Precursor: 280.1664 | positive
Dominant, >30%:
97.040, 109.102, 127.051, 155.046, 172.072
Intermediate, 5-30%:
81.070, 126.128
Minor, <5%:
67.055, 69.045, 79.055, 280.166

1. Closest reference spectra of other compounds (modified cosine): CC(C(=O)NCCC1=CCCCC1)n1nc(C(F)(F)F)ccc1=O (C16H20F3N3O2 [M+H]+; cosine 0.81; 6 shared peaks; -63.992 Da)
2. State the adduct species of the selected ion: [M+H]+
3. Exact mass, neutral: 279.1583
4. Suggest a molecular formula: C14H21N3O3
5. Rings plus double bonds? 6
6. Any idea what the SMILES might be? C1CCCCC12CC2NC(=O)COCc1nc(C)no1
7. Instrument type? Bruker timsTOF Pro 2
8. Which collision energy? 20/40/60 eV combined
9. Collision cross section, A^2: 169.0
